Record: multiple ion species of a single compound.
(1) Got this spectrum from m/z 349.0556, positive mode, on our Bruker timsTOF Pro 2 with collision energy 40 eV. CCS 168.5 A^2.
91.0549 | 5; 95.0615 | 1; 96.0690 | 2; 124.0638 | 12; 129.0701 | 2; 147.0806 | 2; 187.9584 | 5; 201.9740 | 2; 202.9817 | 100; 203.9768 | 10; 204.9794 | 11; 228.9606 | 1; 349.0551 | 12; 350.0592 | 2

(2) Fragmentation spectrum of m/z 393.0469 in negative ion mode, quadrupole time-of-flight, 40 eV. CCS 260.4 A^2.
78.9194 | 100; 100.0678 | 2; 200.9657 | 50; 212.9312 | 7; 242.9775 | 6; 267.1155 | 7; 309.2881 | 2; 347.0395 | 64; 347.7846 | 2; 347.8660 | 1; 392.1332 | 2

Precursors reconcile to 348.0483 from 349.0556 as [M+H]+; 348.0487 from 393.0469 as [M+HCOO]-.
1. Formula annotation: C16H17BrN2O2
2. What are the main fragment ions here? from the [M+H]+ precursor, 202.9817 C6H8BrN2O+; 187.9584 C5H5BrN2O+; 124.0638 C6H8N2O+; 91.0549 C7H7+
3. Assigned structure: Cn1cc(NC(=O)CCCc2ccccc2)cc(Br)c1=O
